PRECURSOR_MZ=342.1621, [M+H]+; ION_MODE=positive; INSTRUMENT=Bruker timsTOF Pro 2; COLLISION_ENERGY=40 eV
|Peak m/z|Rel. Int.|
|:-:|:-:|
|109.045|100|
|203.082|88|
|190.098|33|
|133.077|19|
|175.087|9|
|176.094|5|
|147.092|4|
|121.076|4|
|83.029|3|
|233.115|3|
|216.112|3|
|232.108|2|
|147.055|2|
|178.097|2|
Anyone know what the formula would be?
C19H20FN3O2
Give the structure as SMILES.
CN(Cc1ccccc1F)C(=O)c1ccc2c(c1)NC(=O)CCN2C
Known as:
N-[(2-fluorophenyl)methyl]-N,1-dimethyl-4-oxo-2,3,4,5-tetrahydro-1H-1,5-benzodiazepine-7-carboxamide
